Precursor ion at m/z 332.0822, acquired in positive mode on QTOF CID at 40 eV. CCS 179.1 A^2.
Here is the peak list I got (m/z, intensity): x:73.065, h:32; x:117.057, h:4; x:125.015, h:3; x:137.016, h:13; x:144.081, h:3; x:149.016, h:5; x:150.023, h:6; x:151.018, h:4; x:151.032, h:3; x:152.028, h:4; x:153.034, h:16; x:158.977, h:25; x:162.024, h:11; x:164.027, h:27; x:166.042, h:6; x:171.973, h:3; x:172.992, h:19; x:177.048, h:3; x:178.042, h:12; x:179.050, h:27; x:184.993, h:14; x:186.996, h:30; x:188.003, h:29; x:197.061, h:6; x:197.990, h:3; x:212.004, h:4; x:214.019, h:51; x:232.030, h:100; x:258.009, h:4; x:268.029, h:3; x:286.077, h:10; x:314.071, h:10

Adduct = [M+H]+
Neutral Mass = 331.0742
Precursor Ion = C15H20Cl2NO3+
Formula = C15H19Cl2NO3
Smiles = CC(C)(CO)C(=O)N1CCOC(c2ccc(Cl)c(Cl)c2)C1
Name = 1-[2-(3,4-dichlorophenyl)morpholin-4-yl]-3-hydroxy-2,2-dimethylpropan-1-one
